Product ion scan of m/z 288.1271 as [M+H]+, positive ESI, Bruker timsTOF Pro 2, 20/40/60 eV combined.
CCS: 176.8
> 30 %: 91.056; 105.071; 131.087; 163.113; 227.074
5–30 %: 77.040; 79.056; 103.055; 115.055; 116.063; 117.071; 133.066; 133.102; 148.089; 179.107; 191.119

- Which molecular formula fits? C13H21NO4S
- Best-matching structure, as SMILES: COc1cc(C)c(S(=O)(=O)NCCO)cc1C(C)C
